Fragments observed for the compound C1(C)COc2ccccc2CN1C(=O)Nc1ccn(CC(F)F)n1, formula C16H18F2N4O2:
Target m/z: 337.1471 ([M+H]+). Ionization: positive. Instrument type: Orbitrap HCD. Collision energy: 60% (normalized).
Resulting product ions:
m/z:
58.0649 91.0538 107.0487 119.0851 131.0599 173.0630 174.0472
Rel. Int.:
100 8 16 11 8 24 9
